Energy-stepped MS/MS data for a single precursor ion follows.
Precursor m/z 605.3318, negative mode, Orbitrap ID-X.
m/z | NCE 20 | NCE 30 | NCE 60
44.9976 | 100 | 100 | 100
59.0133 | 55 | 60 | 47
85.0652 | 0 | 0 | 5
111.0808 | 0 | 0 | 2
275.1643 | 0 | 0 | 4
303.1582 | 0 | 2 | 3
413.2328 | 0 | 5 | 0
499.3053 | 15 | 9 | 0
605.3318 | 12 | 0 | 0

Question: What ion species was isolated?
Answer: [M+HCOO]-
Question: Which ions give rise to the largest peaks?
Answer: 499.3053 C30H43O6-, 59.0133 C2H3O2-, 44.9976 CHO2-
Question: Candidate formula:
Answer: C32H48O8
Question: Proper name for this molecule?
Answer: CUCURBITACIN Q1
Question: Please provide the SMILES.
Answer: C12CC=C3C(CC(O)C(O)C3(C)C)C1(C)C(=O)CC1(C)C(C(C)(O)C(=O)C=CC(C)(C)OC(C)=O)C(O)CC21C
Question: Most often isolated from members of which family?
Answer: Elaeocarpaceae
